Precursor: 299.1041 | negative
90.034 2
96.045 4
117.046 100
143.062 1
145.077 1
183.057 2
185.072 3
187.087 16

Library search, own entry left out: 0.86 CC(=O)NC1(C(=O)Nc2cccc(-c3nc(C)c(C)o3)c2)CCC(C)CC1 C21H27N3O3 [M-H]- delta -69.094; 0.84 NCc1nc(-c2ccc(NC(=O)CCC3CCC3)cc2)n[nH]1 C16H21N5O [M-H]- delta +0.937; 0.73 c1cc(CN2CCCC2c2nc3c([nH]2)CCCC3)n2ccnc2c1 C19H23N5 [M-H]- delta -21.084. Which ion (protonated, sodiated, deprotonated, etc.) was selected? [M-H]-. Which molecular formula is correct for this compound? C16H16N2O4. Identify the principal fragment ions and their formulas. 187.087 C11H11N2O-, 185.072 C11H9N2O-, 96.045 C5H6NO-. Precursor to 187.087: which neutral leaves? C5H4O3. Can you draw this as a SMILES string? Cc1nc(-c2cccc(NC(=O)C3(C(=O)O)CC3)c2)oc1C. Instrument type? Bruker timsTOF Pro 2. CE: 60 eV. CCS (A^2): 181.1.
